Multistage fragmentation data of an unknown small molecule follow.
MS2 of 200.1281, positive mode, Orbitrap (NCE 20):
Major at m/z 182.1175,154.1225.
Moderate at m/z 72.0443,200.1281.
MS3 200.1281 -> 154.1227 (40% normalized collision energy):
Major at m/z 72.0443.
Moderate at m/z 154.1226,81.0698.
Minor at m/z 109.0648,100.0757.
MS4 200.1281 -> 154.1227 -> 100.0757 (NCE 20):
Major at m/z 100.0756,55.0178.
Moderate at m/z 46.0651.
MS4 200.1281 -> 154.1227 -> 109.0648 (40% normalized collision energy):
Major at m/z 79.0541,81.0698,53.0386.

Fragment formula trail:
C10H18NO3+ -(CH2O2)-> C9H16NO+ -(C4H6)-> C5H10NO+
C10H18NO3+ -(CH2O2)-> C9H16NO+ -(C2H7N)-> C7H9O+
adduct	[M+H]+
formula	C10H17NO3
smiles	CN(C)C(=O)C1CCC(C(=O)O)CC1
